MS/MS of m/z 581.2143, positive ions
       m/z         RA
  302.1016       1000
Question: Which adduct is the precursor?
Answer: [2M+Na]+
Question: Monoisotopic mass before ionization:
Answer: 279.1120
Question: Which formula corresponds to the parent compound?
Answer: C15H13N5O
Question: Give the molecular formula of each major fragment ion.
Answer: 302.1016 C15H13N5NaO+
Question: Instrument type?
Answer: Bruker timsTOF Pro 2
Question: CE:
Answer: 40 eV
Question: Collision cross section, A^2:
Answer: 252.7
